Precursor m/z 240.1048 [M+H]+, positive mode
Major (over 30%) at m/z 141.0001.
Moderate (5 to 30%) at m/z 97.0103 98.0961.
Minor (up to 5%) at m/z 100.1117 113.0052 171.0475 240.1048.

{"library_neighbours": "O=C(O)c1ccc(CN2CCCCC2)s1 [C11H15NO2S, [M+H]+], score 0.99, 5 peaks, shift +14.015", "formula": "C12H17NO2S", "fragments": "141.0001 C6H5O2S+, 98.0961 C6H12N+, 97.0103 C5H5S+", "smiles": "CC1CCCCN1Cc1ccc(C(=O)O)s1", "instrument": "Orbitrap ID-X", "collision_energy": "30% (normalized)"}
